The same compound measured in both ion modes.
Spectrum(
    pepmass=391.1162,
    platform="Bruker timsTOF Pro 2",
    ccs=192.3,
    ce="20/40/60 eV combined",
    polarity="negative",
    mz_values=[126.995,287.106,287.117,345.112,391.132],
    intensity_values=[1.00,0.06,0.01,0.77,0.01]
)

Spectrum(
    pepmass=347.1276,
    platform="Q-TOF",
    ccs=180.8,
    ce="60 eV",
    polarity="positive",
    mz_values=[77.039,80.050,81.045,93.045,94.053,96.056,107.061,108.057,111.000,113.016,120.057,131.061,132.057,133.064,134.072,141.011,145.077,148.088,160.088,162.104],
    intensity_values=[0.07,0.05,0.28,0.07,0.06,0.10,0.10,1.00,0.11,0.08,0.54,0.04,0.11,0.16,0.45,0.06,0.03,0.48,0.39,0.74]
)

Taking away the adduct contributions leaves 346.1180 from 391.1162 as [M+HCOO]-, 346.1203 from 347.1276 as [M+H]+.
Q: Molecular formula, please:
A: C17H19ClN4O2
Q: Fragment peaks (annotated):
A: from the [M+H]+ precursor, 134.072 C7H8N3+; 111.000 C6H4Cl+; 107.061 C6H7N2+; 96.056 C4H6N3+; 81.045 C4H5N2+
Q: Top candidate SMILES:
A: O=C(COc1ccccc1Cl)NCC1CCCN1c1cccnn1
